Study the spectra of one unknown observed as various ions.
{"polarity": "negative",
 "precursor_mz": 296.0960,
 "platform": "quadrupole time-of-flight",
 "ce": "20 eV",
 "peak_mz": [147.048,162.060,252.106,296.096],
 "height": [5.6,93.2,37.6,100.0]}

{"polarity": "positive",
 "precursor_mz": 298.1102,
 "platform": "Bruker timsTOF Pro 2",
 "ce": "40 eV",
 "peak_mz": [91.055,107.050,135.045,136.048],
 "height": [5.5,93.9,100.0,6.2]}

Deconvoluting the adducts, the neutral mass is 297.1033 from 296.0960 as [M-H]-; 297.1029 from 298.1102 as [M+H]+.
Q: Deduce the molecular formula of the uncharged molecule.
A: C14H19NO4S
Q: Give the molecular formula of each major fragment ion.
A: from the [M+H]+ precursor, 135.045 C8H7O2+; 107.050 C7H7O+; 91.055 C7H7+
Q: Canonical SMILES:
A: CC(C)C1(S(=O)(=O)NCc2ccc(C(=O)O)cc2)CC1
